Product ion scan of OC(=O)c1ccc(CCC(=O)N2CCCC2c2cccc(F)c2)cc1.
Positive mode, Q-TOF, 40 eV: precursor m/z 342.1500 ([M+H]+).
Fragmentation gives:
S (above 30% of base peak): 149.0766 / 149.0603 / 131.0496 / 109.0452 | M (5-30%): 166.1032 / 147.0611 / 135.0447 / 134.0533 / 129.0705 / 105.0703 / 103.0546 | W (below 5%): 324.1401 / 121.0452 / 107.0497 / 70.0663
